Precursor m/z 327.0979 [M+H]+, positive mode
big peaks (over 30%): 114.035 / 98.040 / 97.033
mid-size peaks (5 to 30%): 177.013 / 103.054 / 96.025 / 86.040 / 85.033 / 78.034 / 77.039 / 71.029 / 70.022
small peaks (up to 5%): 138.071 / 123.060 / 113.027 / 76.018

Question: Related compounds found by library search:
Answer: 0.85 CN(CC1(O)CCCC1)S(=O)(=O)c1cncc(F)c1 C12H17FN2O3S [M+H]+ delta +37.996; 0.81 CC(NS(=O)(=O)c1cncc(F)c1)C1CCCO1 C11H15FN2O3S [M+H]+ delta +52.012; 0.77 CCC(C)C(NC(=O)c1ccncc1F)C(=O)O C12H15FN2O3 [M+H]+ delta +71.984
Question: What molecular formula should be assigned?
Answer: C15H16F2N2O2S
Question: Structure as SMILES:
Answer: CCN(C(C)c1ccc(F)cc1)S(=O)(=O)c1cncc(F)c1
Question: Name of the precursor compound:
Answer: N-ethyl-5-fluoro-N-[1-(4-fluorophenyl)ethyl]pyridine-3-sulfonamide
Question: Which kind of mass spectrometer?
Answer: Bruker timsTOF Pro 2
Question: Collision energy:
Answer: 60 eV
Question: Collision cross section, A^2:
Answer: 165.5
